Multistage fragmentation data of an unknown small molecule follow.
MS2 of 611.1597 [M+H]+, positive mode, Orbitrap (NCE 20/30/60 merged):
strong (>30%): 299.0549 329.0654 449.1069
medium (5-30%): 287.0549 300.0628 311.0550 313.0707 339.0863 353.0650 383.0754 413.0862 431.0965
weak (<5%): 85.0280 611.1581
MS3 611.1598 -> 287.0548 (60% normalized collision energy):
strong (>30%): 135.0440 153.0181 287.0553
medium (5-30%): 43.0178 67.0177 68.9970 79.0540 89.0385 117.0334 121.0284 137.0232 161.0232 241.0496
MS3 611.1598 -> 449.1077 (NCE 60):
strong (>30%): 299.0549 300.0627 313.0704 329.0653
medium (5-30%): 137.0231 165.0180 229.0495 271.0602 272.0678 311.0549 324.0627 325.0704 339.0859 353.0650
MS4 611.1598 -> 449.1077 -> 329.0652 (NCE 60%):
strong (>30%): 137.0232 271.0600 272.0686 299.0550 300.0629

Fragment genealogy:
C27H31O16+ -(C12H20O10)-> C15H11O6+
C27H31O16+ -(C6H10O5)-> C21H21O11+ -(C4H8O4)-> C17H13O7+
1. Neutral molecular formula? C27H30O16
2. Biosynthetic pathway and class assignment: Shikimates and Phenylpropanoids > Flavonoids
3. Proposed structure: O=c1cc(-c2ccc(O)c(O)c2)oc2c(C3OC(CO)C(O)C(O)C3OC3OC(CO)C(O)C(O)C3O)c(O)cc(O)c12
4. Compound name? 2''-O-beta-L-galactopyranosylorientin
5. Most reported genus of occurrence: Trollius
